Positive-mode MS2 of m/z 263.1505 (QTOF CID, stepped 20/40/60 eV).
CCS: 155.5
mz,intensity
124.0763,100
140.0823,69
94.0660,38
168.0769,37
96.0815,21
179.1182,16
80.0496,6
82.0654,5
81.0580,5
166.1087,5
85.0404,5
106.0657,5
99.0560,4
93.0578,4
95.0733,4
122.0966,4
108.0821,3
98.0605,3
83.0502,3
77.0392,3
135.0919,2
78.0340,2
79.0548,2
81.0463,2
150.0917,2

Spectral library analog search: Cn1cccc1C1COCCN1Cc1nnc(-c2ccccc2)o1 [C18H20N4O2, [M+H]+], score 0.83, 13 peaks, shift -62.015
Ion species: [M+H]+
What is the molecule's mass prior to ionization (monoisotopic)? 262.1430
What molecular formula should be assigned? C13H18N4O2
What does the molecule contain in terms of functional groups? tertiary amine, morpholine
Resolved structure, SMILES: Cc1nnc(CN2CCOCC2c2cccn2C)o1
